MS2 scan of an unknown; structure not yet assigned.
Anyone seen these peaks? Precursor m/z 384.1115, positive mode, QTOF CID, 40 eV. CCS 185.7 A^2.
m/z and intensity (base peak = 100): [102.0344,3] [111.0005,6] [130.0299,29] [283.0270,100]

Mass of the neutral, [M+H]+ basis: 384.1115 - 1.0073 = 383.1042 Da
142 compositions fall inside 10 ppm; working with C20H18ClN3O3 (+1.4 ppm; RDBE 13).
Fragment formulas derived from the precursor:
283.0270 C15H8ClN2O2+, loss of C5H11NO
130.0299 C8H4NO+, loss of C12H15ClN2O2
111.0005 C6H4Cl+, loss of C14H15N3O3
102.0344 C7H4N+, loss of C13H15ClN2O3
Identified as O=C(c1ccccc1-c1nc(-c2cccc(Cl)c2)no1)N1CCCC(O)C1 (molecular formula C20H18ClN3O3).
